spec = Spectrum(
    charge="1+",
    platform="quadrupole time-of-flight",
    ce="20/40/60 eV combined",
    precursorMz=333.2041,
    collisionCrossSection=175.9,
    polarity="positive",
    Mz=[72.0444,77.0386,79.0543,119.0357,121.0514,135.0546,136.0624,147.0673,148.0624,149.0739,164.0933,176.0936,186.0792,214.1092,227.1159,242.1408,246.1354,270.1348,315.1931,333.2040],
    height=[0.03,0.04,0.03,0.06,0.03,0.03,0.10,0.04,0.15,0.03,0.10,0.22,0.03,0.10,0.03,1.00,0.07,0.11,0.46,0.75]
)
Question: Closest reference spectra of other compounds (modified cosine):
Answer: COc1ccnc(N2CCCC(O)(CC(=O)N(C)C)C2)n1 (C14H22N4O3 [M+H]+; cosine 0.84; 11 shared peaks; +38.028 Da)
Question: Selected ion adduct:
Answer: [M+H]+
Question: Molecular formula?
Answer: C16H24N6O2
Question: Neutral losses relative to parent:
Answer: H2O (water) to 315.1931
Question: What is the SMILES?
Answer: CCn1cnc2c(N3CCCC(O)(CC(=O)N(C)C)C3)ncnc21
